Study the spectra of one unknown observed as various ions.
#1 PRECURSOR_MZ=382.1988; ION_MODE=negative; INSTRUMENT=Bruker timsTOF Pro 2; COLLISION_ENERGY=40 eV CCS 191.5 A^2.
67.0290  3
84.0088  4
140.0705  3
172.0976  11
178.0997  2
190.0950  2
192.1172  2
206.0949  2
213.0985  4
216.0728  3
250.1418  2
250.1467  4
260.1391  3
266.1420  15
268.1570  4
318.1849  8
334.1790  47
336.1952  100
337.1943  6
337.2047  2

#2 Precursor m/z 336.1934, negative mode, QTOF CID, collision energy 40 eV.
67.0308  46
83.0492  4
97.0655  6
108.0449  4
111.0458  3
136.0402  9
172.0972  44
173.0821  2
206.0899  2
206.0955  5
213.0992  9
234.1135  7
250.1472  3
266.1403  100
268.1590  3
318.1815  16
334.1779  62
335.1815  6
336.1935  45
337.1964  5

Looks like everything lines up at 337.2006 from 382.1988 as [M+HCOO]-, 337.2007 from 336.1934 as [M-H]- neutral.
State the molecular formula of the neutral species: C17H27N3O4. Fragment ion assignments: from the [M+HCOO]- precursor, 336.1952 C17H26N3O4-; 318.1849 C17H24N3O3-; 268.1570 C14H22NO4-; 250.1467 C14H20NO3-; 172.0976 C8H14NO3-. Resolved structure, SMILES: COCC1(C(=O)NC2CC(Cn3cccn3)CC2O)CCOCC1. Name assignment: rac-N-[(1R,2R)-2-hydroxy-4-[(1H-pyrazol-1-yl)methyl]cyclopentyl]-4-(methoxymethyl)oxane-4-carboxamide.
